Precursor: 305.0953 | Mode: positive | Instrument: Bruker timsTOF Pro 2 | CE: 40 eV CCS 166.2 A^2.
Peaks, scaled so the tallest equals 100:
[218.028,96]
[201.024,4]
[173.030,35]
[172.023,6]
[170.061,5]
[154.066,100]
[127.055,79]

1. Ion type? [M+H]+
2. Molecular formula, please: C15H16N2O3S
3. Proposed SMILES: CC(C)NC(=O)CN1c2cccc3cccc(c23)S1(=O)=O
